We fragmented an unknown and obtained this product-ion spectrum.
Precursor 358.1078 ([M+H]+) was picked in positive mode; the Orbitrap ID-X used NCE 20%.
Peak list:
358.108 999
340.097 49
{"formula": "C16H21Cl2N3O2", "smiles": "Cn1c(CCCC(=O)O)nc2cc(N(CCCl)CCCl)ccc21", "name": "Bendamustine"}
